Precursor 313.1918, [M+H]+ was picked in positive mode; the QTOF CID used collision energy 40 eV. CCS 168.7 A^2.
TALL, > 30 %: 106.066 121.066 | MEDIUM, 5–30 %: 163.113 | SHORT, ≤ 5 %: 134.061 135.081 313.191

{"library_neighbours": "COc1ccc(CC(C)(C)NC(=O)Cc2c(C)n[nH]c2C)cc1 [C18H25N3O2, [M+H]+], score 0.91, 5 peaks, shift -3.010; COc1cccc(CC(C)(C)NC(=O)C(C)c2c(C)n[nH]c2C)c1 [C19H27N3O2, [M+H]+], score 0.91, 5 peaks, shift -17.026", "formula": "C19H24N2O2", "fragments": "163.113 C11H15O+, 135.081 C9H11O+, 134.061 C8H8NO+, 121.066 C8H9O+, 106.066 C7H8N+", "smiles": "COc1ccc(C(C)C(C)NC(=O)CCc2ccncc2)cc1", "name": "N-[3-(4-methoxyphenyl)butan-2-yl]-3-(pyridin-4-yl)propanamide"}
